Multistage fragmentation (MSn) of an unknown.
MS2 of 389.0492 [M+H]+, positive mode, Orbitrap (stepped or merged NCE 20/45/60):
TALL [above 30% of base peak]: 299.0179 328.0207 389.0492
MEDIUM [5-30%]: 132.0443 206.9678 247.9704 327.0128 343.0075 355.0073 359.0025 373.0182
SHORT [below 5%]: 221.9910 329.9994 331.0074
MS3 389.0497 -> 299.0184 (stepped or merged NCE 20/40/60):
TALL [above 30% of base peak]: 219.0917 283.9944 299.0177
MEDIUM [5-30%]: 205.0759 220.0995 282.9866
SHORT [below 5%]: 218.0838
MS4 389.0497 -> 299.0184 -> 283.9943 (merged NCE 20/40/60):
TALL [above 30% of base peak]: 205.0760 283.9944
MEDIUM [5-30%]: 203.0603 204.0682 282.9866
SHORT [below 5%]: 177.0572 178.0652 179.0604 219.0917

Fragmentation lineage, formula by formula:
C18H18BrN2O3+ -(C3H6O3)-> C15H12BrN2+ -(CH3)-> C14H9BrN2+
1. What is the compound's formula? C18H17BrN2O3
2. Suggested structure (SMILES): COc1cc(Nc2ccnc3ccc(Br)cc23)cc(OC)c1OC
3. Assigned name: SGC-GAK-1
